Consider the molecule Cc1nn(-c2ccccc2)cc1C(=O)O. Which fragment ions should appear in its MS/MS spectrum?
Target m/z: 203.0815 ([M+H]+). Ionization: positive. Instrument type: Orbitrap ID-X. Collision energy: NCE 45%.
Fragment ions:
tall (over 30%) | 91.054, 95.049, 117.057, 118.065, 144.044, 159.092, 185.071
medium (5 to 30%) | 42.034, 56.049, 77.038, 104.049, 105.045, 106.065, 115.054, 116.049, 119.060, 130.065, 132.081, 142.065, 203.081
